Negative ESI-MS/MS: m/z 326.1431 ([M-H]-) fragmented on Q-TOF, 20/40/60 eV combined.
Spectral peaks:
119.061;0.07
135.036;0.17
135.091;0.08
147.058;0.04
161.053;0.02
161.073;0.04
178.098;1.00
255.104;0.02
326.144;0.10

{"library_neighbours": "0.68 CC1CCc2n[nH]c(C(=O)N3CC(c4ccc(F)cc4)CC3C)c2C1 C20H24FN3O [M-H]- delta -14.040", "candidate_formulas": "C17H18FN5O (+2.6 ppm), C9H19F6N5O (+3.0 ppm), C17H26FNS2 (+4.0 ppm), C13H27Cl2N3O2 (+7.2 ppm); 35 CHNOPSFCl formulas within 10 ppm", "formula": "C17H18FN5O", "fragments": "178.098 C9H12N3O-; 161.073 C9H9N2O-; 147.058 C8H7N2O-; 135.036 C7H4FN2-; 119.061 C7H7N2-", "smiles": "NC(=O)C1CN(c2ccc(F)cc2C#N)CC1c1cnn(C)c1C"}
